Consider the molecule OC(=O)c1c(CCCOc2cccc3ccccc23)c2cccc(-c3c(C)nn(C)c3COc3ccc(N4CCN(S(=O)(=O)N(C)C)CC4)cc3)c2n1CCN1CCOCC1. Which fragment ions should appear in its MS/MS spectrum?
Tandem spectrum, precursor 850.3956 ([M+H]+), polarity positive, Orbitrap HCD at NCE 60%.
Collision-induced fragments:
56.049 ... 10 = C3H6N+
70.065 ... 18 = C4H8N+
72.081 ... 4 = C4H10N+
84.081 ... 4 = C5H10N+
98.060 ... 4 = C5H8NO+
100.076 ... 100 = C5H10NO+
112.076 ... 16 = C6H10NO+
114.091 ... 28 = C6H12NO+
177.102 ... 3
235.112 ... 3
236.119 ... 10
238.134 ... 7
248.119 ... 4
250.135 ... 9
252.151 ... 4
262.134 ... 4
264.150 ... 14
265.158 ... 5
278.166 ... 4
292.182 ... 3
